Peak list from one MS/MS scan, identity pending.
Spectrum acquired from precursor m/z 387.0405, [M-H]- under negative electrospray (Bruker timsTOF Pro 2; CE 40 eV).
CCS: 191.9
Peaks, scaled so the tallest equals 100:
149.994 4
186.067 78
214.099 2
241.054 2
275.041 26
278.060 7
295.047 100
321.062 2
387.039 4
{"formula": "C14H14F2N4O3S2", "smiles": "Cc1cc(N2CCCS2(=O)=O)ccc1C(=O)Nc1nnc(C(F)F)s1"}
